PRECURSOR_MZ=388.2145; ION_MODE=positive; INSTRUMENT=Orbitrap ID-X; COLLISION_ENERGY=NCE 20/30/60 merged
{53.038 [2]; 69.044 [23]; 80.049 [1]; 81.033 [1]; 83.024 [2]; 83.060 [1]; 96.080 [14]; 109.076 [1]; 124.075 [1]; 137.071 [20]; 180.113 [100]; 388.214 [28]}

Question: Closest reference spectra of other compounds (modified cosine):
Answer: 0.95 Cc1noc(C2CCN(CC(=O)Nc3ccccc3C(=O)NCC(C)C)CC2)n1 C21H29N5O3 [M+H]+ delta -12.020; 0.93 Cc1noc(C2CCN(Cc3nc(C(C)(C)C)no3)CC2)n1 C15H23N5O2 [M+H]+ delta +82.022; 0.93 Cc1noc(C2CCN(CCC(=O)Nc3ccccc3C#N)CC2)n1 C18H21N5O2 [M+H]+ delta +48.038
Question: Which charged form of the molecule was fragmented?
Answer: [M+H]+
Question: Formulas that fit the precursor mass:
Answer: C20H26FN5O2 (+0.4 ppm), C18H31FN3O3P (-3.8 ppm), C19H31ClFN3O2 (-4.3 ppm); 29 CHNOPSFCl formulas within 5 ppm
Question: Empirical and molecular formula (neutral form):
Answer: C20H26FN5O2
Question: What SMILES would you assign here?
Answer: Cc1noc(C2CCN(CC(=O)N3CCN(c4ccccc4F)CC3)CC2)n1
